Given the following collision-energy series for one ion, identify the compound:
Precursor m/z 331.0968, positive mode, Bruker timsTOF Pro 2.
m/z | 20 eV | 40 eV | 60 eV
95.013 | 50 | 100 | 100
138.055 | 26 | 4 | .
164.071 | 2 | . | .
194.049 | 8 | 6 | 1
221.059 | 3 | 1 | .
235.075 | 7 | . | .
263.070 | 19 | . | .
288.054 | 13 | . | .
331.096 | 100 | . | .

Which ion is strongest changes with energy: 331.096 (C16H16ClN4O2+) at the low end, 95.013 (C5H3O2+) at the high end.
{"adduct": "[M+H]+", "fragments": "288.054 C14H11ClN3O2+; 263.070 C12H12ClN4O+; 138.055 C7H8NO2+; 95.013 C5H3O2+", "formula": "C16H15ClN4O2", "smiles": "Cc1c(Cl)cnc(N2CCN(C(=O)c3ccco3)CC2)c1C#N"}
